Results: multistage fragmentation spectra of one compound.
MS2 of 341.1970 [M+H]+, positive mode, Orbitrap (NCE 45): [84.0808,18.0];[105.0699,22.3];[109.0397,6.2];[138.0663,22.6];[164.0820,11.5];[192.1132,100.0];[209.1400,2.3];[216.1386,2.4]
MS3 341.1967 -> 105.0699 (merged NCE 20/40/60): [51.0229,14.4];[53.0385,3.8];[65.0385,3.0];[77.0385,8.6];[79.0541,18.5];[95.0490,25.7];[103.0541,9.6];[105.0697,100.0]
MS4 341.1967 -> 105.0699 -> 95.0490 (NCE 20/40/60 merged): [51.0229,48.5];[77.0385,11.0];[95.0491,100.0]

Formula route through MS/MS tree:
C19H25N4O2+ -(C11H16N4O2)-> C8H9+
{"formula": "C19H24N4O2", "smiles": "Cc1ccc(CC(=O)NC2CCCN(c3nc(C)cc(=O)[nH]3)C2)cc1"}
